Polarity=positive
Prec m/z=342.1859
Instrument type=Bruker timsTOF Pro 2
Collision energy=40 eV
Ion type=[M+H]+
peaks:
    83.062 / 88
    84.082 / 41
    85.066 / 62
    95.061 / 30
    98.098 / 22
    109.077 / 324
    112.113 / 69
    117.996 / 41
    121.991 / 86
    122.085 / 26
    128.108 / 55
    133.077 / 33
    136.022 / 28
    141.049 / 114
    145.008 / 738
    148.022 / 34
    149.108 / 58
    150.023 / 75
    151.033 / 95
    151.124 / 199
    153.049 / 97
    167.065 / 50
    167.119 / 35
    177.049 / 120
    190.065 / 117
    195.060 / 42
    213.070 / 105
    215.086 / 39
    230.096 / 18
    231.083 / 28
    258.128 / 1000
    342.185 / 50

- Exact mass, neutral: 341.1773
- What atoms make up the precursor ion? C16H28N3O3S+
- Fragment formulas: 258.128 C11H20N3O2S+, 213.070 C9H13N2O2S+, 153.049 C7H9N2S+, 151.124 C9H15N2+, 151.033 C7H7N2S+, 145.008 C4H5N2O2S+, 141.049 C6H9N2S+, 109.077 C6H9N2+
- Assignment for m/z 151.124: C9H15N2+
- Loss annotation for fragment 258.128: C5H8O
- Which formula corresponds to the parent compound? C16H27N3O3S
- Double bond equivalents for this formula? 5
- Key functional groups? sulfonamide, pyrazole
- Please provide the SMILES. CCN(C1CCCOC1)S(=O)(=O)c1cn(C)nc1C1CCCC1
